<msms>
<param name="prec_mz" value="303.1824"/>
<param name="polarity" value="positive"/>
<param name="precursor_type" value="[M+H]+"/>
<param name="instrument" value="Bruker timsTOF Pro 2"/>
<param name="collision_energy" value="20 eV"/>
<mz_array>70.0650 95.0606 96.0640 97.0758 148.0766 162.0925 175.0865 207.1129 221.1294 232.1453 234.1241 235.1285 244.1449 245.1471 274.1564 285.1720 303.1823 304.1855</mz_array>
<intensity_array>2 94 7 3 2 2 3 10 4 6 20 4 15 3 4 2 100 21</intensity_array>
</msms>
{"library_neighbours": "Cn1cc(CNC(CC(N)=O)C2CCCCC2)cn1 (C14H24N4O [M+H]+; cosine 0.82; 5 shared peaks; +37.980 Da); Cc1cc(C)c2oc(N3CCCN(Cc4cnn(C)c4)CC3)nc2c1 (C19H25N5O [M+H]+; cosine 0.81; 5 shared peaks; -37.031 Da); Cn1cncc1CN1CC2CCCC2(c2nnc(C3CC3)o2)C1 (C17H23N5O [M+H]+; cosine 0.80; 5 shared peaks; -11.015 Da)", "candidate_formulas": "C16H22N4O2 (+2.8 ppm), C16H30OS2 (+4.4 ppm), C15H26O6 (+7.2 ppm); 17 CHNOPSFCl formulas within 10 ppm", "formula": "C16H22N4O2", "precursor_ion": "C16H23N4O2+", "smiles": "N1(Cc2cncn2C)CCCC1c1ccc(CNC(C)=O)o1", "name": "N-[(5-{1-[(1-methyl-1H-imidazol-5-yl)methyl]pyrrolidin-2-yl}furan-2-yl)methyl]acetamide"}
